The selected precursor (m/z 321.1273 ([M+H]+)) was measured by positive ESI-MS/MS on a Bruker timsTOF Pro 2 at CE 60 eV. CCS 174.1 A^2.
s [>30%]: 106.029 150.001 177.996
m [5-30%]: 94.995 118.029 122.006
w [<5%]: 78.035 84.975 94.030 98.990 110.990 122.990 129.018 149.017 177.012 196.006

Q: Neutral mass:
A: 320.1195
Q: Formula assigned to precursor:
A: C16H21N2O3S+
Q: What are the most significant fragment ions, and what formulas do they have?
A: 177.996 C8H4NO2S+, 177.012 C8H5N2OS+, 150.001 C7H4NOS+, 122.006 C6H4NS+, 106.029 C6H4NO+
Q: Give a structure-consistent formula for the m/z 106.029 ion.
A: C6H4NO+
Q: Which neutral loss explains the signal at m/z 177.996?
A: C8H17NO
Q: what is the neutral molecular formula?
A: C16H20N2O3S
Q: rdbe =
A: 8
Q: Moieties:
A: amide; furan; thiazole
Q: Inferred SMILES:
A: N(C(=O)c1csc(-c2ccoc2)n1)(C(C)C)C1CCOCC1
